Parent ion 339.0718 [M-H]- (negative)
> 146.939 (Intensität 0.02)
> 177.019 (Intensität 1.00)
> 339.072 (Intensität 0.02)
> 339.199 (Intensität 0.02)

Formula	C15H16O9
Precursor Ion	C15H15O9-
Fragments	177.019 C9H5O4-
Class	Coumarins and derivatives / Coumarin glycosides
Name	Esculin
Smiles	O=c1ccc2cc(OC3OC(CO)C(O)C(O)C3O)c(O)cc2o1
Reported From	Fraxinus ornus, Fraxinus longicuspis and others
Instrument	Orbitrap ID-X
Collision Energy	NCE 30%
